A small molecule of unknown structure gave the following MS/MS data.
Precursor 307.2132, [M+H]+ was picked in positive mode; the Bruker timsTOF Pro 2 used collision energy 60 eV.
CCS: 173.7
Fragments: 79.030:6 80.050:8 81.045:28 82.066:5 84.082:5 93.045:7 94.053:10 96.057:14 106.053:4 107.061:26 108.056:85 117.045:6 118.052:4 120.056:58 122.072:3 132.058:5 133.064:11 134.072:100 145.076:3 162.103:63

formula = C16H26N4O2
smiles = CCC(C)C(OC)C(=O)NC1CCCN(c2cccnn2)C1
